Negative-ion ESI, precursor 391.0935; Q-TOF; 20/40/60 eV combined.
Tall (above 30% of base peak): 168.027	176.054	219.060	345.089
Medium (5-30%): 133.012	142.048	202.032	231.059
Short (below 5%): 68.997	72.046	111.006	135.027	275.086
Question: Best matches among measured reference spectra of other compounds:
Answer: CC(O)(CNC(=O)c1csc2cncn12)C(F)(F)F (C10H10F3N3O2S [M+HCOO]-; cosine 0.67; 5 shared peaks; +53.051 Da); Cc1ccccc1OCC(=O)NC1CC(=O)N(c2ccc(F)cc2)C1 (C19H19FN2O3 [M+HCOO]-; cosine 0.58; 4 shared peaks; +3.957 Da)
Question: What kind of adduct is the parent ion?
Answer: [M+HCOO]-
Question: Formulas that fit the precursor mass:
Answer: C15H17F3N2O2S (-2.8 ppm), C10H16Cl2N10 (+4.8 ppm), C18H11FN6O (-7.3 ppm); 101 CHNOPSFCl formulas within 10 ppm
Question: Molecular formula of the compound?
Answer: C15H17F3N2O2S
Question: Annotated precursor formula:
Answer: C16H18F3N2O4S-
Question: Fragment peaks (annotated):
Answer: 345.089 C15H16F3N2O2S-, 275.086 C14H15N2O2S-, 168.027 C5H5F3NO2-, 142.048 C4H7F3NO-, 135.027 C8H7S-, 111.006 C3H2F3O-, 72.046 C3H6NO-, 68.997 CF3-
Question: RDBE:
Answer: 7
Question: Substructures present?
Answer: alcohol; urea; benzene ring; thiophene; trifluoromethyl
Question: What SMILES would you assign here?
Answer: s1cc(C(C)NC(=O)NCCC(O)C(F)(F)F)c2ccccc12
